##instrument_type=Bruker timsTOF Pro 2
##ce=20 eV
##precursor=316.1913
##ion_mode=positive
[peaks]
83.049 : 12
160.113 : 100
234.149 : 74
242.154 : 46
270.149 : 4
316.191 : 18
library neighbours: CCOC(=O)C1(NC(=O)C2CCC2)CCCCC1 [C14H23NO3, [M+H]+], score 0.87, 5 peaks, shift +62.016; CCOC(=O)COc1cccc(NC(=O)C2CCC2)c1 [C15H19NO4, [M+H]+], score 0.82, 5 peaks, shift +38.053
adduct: [M+H]+
candidate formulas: C10H27FN5O3P (+1.5 ppm), C19H25NO3 (+1.8 ppm), C17H27F2NS (+2.5 ppm), C12H22FN7O2 (+6.7 ppm), C16H29NO3S (-8.9 ppm); 18 CHNOPSFCl formulas within 10 ppm
formula: C19H25NO3
neutral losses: C2H6O (ethanol) to 270.149
smiles: CCOC(=O)C1(Cc2ccccc2)CCCN1C(=O)C1CC1C
